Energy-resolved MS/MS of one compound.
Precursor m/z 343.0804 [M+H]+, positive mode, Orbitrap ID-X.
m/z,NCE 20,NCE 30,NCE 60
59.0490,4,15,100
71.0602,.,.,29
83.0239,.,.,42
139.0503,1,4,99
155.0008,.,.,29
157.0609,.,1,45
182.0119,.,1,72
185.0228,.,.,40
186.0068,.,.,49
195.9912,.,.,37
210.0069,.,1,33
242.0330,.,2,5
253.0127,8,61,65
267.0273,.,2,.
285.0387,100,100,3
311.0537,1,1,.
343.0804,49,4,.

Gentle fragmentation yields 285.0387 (C10H10ClN4O4+) as the main ion, while stronger fragmentation makes 59.0490 (C3H7O+) the main ion.
Annotate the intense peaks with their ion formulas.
285.0387 C10H10ClN4O4+, 253.0127 C9H6ClN4O3+, 155.0008 C6H4ClN2O+, 139.0503 C6H7N2O2+, 59.0490 C3H7O+
Which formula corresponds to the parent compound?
C13H15ClN4O5
Which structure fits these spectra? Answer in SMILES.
n1c(OC)cc(OC)nc1-n1ncc(OCCOC)c(Cl)c1=O
